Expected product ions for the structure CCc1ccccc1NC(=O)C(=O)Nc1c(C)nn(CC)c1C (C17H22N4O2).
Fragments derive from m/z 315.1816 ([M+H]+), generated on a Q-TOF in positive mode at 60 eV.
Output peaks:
weak (0-5%): 97.040 137.059 136.051 111.056 78.035 95.048 83.061 93.045
medium (5-30%): 166.098 95.061 121.040 96.069 123.044 110.072 69.046
strong (30-100%): 138.067
